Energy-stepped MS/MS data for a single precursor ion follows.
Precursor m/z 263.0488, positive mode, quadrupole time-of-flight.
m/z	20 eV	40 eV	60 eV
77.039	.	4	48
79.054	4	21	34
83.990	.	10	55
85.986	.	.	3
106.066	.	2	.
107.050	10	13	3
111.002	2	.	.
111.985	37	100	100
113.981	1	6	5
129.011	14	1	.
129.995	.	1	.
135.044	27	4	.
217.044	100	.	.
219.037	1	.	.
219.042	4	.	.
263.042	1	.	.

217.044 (C11H9N2OS+) is most intense at low collision energy but is overtaken by 111.985 (C4H2NOS+) at high collision energy.
- Identify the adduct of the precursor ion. [M+H]+
- Formula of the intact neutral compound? C12H10N2O3S
- Elucidated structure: O=C(NC(C(=O)O)c1ccccc1)c1cscn1
